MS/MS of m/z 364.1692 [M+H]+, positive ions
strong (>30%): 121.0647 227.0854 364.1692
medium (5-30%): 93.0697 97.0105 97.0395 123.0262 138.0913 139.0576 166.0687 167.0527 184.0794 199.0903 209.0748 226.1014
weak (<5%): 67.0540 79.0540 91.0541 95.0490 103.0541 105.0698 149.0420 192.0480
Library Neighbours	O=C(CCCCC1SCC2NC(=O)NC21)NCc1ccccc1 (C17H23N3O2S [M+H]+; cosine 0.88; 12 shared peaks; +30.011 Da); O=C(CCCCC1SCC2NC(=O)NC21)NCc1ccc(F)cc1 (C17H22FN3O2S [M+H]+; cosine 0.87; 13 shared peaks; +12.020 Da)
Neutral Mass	363.1617
Formula	C18H25N3O3S
Precursor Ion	C18H26N3O3S+
Fragments	226.1014 C10H16N3OS+; 209.0748 C10H13N2OS+; 166.0687 C9H12NS+; 138.0913 C8H12NO+; 123.0262 C7H7S+; 121.0647 C8H9O+; 97.0395 C4H5N2O+; 93.0697 C7H9+
Smiles	O=C(CCCCC1SCC2NC(=O)NC21)NCCc1ccc(O)cc1
Name	Biotinyl tyramide
Instrument	Orbitrap ID-X
Collision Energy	stepped or merged NCE 20/45/60
